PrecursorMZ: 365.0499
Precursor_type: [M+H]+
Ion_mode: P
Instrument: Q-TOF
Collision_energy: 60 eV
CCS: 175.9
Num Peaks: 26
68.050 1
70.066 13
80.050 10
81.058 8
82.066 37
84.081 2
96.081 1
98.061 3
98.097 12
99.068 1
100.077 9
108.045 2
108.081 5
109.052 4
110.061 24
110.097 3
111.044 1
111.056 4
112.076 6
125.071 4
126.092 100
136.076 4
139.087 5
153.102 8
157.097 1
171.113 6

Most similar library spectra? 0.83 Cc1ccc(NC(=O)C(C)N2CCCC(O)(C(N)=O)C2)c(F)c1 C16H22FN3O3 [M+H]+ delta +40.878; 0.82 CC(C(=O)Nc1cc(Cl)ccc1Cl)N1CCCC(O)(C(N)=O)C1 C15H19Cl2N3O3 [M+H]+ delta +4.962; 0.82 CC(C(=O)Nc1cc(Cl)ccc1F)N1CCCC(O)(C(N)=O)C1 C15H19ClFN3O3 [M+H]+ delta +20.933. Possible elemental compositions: C14H14F2O7S (-0.6 ppm), C13H10ClFN8S (+1.2 ppm), C17H13FO6S (+2.6 ppm), C14H18Cl2N2O3S (+3.0 ppm); 165 CHNOPSFCl formulas within 10 ppm. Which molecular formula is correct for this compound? C14H18Cl2N2O3S. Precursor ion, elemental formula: C14H19Cl2N2O3S+. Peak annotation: 126.092 C7H12NO+, 110.061 C6H8NO+, 98.097 C6H12N+, 82.066 C5H8N+, 70.066 C4H8N+. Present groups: amide; alcohol; tertiary amine; benzene ring; piperidine; aryl chloride. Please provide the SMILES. NC(=O)C1(O)CCCN(CC[S+]([O-])c2cc(Cl)ccc2Cl)C1.
